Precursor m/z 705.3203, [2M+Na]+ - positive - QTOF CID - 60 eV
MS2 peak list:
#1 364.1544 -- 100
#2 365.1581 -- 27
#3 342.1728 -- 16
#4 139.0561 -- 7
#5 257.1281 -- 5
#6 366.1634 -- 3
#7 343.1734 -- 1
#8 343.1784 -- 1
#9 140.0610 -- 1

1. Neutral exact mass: 341.1652
2. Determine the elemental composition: C18H20FN5O
3. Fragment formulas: 364.1544 C18H20FN5NaO+
